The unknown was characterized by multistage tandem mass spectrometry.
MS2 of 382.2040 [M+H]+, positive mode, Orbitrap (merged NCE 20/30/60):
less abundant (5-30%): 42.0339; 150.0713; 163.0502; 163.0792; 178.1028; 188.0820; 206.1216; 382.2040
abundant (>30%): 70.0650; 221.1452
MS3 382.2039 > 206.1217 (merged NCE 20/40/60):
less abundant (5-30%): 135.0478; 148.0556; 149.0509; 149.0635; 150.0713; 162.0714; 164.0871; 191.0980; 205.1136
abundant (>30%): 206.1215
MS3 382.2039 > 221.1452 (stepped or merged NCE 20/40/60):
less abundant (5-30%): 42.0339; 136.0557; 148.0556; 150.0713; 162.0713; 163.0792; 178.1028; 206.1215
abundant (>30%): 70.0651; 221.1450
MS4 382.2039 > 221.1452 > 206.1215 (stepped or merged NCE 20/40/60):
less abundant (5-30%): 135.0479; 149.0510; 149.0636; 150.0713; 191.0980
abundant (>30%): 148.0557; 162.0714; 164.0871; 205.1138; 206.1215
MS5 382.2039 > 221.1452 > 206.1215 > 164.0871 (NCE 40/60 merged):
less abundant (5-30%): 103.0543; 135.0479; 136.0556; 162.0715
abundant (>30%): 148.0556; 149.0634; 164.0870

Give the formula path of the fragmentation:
C21H25FN5O+ -(C9H10N3O)-> C12H15FN2+
C21H25FN5O+ -(C8H7N3O)-> C13H18FN2+ -(CH3)-> C12H15FN2+ -(C2H4N)-> C10H11FN+
formula	C21H24FN5O
smiles	CC(NC(=O)c1cn2ccccc2n1)c1cc(F)ccc1N1CCN(C)CC1
